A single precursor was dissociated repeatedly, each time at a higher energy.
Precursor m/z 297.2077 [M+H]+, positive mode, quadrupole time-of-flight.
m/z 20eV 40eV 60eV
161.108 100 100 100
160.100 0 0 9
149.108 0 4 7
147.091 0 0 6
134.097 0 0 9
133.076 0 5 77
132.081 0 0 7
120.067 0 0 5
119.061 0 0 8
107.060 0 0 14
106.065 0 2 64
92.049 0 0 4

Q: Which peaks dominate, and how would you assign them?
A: 161.108 C10H13N2+; 133.076 C8H9N2+; 107.060 C6H7N2+; 106.065 C7H8N+
Q: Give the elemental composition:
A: C18H24N4
Q: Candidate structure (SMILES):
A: CN(CCc1ccncc1)Cc1ccc(N2CCCC2)nc1
